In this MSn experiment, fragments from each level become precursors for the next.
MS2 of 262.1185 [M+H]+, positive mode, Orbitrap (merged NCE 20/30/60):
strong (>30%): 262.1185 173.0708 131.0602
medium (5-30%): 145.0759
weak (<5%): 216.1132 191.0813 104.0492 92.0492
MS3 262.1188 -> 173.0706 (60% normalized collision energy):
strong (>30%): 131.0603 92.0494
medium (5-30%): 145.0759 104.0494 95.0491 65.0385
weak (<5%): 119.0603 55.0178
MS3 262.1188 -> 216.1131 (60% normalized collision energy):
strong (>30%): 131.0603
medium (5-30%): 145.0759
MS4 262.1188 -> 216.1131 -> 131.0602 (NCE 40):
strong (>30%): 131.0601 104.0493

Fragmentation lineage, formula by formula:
C13H16N3O3+ -(C3H7NO2)-> C10H9N2O+
C13H16N3O3+ -(CH2O2)-> C12H14N3O+ -(C4H7NO)-> C8H7N2+
Deduce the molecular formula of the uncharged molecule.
C13H15N3O3
Assigned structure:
CC(NC(=O)CCc1nc2ccccc2[nH]1)C(=O)O
